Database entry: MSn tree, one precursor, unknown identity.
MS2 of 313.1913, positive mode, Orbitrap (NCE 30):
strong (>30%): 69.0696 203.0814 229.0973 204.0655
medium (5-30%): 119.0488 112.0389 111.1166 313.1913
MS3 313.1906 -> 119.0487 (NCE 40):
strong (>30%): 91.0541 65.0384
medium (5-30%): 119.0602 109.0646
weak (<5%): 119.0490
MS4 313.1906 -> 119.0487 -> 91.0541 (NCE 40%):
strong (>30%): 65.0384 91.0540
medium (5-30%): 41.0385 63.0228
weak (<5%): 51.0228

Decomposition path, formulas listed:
C19H25N2O2+ -(C11H18N2O)-> C8H7O+ -(CO)-> C7H7+
Which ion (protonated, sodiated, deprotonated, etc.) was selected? [M+H]+. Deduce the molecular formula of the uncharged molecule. C19H24N2O2. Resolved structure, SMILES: Cc1ccc(-c2cc(C(=O)N3C(C)CC(C)CC3C)no2)cc1. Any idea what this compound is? 2,4,6-trimethyl-1-{[5-(4-methylphenyl)-3-isoxazolyl]carbonyl}piperidine.
